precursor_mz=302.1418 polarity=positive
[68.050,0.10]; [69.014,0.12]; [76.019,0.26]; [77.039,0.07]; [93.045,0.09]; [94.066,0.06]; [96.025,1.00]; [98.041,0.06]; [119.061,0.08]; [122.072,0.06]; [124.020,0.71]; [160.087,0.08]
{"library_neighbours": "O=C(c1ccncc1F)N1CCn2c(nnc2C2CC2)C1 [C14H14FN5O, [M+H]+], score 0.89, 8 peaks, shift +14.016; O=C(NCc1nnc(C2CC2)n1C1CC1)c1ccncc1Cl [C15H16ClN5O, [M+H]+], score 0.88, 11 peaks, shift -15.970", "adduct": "[M+H]+", "formula": "C15H16FN5O", "smiles": "O=C(NCc1nnc(C2CC2)n1C1CC1)c1ccncc1F", "instrument": "Bruker timsTOF Pro 2", "collision_energy": "60 eV", "ccs": "172.0"}
